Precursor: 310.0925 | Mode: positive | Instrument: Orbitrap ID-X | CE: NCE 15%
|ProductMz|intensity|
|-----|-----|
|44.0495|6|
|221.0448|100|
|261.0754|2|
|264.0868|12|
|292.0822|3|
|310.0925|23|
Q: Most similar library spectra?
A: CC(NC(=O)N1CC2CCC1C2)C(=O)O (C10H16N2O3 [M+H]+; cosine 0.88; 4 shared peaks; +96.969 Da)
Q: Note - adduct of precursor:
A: [M+H]+
Q: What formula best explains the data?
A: C14H15NO7
Q: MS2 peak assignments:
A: 264.0868 C13H14NO5+, 221.0448 C11H9O5+, 44.0495 C2H6N+
Q: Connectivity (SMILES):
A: N(c1oc2cc(C)c(O)c(OC)c2c(=O)c1O)C(C)C(=O)O
